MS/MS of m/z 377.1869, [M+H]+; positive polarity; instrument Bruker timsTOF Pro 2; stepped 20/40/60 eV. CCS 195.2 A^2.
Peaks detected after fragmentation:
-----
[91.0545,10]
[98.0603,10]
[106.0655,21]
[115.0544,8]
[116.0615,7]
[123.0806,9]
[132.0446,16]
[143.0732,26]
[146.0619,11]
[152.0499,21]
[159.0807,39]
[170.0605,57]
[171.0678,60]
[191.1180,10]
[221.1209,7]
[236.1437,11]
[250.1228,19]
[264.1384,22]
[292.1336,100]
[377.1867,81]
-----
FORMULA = C23H24N2O3
SMILES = Cc1ccc2c(CC(=O)Nc3cccc(CN4CCCC4=O)c3)coc2c1C
